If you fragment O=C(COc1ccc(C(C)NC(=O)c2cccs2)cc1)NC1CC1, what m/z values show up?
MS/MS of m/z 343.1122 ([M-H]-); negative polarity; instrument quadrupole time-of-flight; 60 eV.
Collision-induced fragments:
mz Intensity
82.9959 100
117.0333 3
118.0302 25
119.0501 12
134.0609 4
230.0269 2
CCS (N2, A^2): 187.7
